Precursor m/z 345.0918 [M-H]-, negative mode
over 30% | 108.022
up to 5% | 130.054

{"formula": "C17H18N2O4S", "fragments": "130.054 C8H6N2-, 108.022 C6H4O2-", "smiles": "COc1ccc(OCCS(=O)(=O)Nc2ccc(CC#N)cc2)cc1", "name": "N-[4-(cyanomethyl)phenyl]-2-(4-methoxyphenoxy)ethane-1-sulfonamide", "instrument": "Bruker timsTOF Pro 2", "collision_energy": "60 eV", "ccs": "182.6"}
